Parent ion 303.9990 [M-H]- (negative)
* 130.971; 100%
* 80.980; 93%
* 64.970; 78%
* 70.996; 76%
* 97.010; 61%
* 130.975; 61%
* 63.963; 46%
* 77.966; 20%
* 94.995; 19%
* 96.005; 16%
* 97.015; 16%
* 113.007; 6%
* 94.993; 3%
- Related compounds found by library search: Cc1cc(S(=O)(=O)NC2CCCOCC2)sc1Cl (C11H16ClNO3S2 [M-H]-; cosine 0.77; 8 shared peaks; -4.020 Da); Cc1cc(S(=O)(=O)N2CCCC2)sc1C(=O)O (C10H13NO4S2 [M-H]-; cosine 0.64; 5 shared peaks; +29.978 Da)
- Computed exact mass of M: 305.0059
- Formula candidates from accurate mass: C10H12ClN3O2S2 (+1.1 ppm), C7H8Cl2F3N5O (+1.6 ppm), C15H9ClFNOS (-4.8 ppm), C7H12FNO7S2 (+7.7 ppm), C13H8FN3OS2 (-9.9 ppm); 63 CHNOPSFCl formulas within 10 ppm
- What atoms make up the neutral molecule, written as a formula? C10H12ClN3O2S2
- Substructures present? sulfonamide, thiophene, pyrazole, aryl chloride
- Structure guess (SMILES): n1(C)nccc1CNS(=O)(=O)c1cc(C)c(Cl)s1
- Which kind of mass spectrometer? Bruker timsTOF Pro 2
- CE: 60 eV
- CCS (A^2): 163.9
